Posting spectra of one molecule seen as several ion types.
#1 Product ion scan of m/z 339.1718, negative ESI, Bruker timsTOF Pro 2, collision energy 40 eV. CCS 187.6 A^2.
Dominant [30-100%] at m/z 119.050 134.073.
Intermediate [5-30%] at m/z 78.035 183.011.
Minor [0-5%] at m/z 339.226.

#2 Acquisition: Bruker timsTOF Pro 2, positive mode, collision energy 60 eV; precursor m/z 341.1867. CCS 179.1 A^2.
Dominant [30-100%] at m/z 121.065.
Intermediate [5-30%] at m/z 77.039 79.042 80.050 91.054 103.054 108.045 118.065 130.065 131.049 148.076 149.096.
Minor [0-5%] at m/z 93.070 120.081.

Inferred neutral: 340.1791 from 339.1718 as [M-H]-; 340.1794 from 341.1867 as [M+H]+
1. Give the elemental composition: C20H24N2O3
2. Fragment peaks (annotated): from the [M-H]- precursor, 134.073 C9H10O-, 119.050 C8H7O-, 78.035 C5H4N-
3. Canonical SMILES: c1cc(C(CC)C(=O)NC2CCOC2c2cccnc2)ccc1OC
4. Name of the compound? 2-(4-methoxyphenyl)-N-[(2R,3S)-2-(pyridin-3-yl)oxolan-3-yl]butanamide
